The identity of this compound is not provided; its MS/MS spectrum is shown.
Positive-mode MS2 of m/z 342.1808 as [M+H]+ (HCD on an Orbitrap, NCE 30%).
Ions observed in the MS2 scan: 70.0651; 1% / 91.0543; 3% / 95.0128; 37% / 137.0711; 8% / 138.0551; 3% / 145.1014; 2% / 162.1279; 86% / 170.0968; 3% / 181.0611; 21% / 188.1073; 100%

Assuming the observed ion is [M+H]+, M is 342.1808 - 1.0073 = 341.1735 Da.
We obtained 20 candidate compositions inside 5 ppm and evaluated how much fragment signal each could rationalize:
C19H23N3O3 -1.2 ppm, 100%
C13H24N7O2P +1.8 ppm, 92%
C16H24FN3O4 -4.6 ppm, 99%
Candidate C19H23N3O3 preferred (-1.2 ppm, RDBE 10); candidates such as C16H24FN3O4 achieve the same coverage only with more heteroatom kinds.
Identify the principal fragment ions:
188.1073 C12H14NO+, loss of C7H10N2O2
181.0611 C8H9N2O3+, loss of C11H15N
162.1279 C11H16N+, loss of C8H8N2O3
138.0551 C7H8NO2+, loss of C12H16N2O
137.0711 C7H9N2O+, loss of C12H15NO2
95.0128 C5H3O2+, loss of C14H21N3O
The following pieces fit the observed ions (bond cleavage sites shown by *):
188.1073 *C(=O)N1CCCC1Cc1ccccc1
181.0611 *C(=O)NCCNC(=O)c1ccco1
162.1279 *N1CCCC1Cc1ccccc1
138.0551 *CCNC(=O)c1ccco1
We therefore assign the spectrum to N(CCNC(=O)c1ccco1)C(=O)N1CCCC1Cc1ccccc1, a compound of formula C19H23N3O3.
